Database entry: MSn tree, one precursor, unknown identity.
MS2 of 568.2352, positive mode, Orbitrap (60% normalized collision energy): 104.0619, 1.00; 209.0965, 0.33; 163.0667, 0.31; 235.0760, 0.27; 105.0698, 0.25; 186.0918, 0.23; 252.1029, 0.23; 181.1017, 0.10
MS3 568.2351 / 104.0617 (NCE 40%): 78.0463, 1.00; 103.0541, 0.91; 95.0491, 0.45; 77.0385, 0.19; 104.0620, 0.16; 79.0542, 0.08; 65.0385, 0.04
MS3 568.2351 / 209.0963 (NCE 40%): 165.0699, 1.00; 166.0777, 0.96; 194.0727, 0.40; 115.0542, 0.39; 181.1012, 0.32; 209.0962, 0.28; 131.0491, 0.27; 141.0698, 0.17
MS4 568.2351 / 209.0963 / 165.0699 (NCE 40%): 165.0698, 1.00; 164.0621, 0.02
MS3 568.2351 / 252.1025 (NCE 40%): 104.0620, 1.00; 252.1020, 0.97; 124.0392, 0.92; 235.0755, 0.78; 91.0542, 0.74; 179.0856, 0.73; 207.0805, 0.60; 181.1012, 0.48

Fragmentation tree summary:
C32H31FN5O4+, minus C17H18FN5O3 gives C15H13O+, minus C2H4O gives C13H9+
{"adduct": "[M+H]+", "formula": "C32H30FN5O4", "name": "Mezigdomide", "smiles": "N#Cc1ccc(N2CCN(Cc3ccc(COc4cccc5c4CN(C4CCC(=O)NC4=O)C5=O)cc3)CC2)c(F)c1"}
